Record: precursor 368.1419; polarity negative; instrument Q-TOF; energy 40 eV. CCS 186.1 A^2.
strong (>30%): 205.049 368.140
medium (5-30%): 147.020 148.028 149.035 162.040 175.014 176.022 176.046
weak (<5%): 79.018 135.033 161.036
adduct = [M-H]-
formula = C20H20FN3O3
name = N-{[1-(4-fluorophenyl)cyclopentyl]methyl}-6-methyl-4-oxo-3H,4H-furo[2,3-d]pyrimidine-5-carboxamide
smiles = Cc1oc2nc[nH]c(=O)c2c1C(=O)NCC1(c2ccc(F)cc2)CCCC1
